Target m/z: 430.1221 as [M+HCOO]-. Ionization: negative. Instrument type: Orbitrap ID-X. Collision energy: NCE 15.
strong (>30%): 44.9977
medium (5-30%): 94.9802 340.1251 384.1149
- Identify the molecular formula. C20H17F2N3O3
- Main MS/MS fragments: 384.1149 C20H16F2N3O3-, 340.1251 C19H16F2N3O-, 44.9977 CHO2-
- Into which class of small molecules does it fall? Phenylquinolines
- What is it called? Sarafloxacin
- Write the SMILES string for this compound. c1(C(=O)O)cn(-c2ccc(F)cc2)c2cc(N3CCNCC3)c(F)cc2c1=O
